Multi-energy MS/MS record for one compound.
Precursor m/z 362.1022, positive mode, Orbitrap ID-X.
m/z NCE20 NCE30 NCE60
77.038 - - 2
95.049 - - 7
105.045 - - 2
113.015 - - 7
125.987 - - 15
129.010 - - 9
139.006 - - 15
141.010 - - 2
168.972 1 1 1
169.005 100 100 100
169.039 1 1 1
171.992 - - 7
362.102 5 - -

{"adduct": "[M+H]+", "formula": "C16H16ClN5O3", "smiles": "COc1ccc(Cl)cc1C(=O)Nc1nnc(-c2ccnn2C(C)C)o1"}
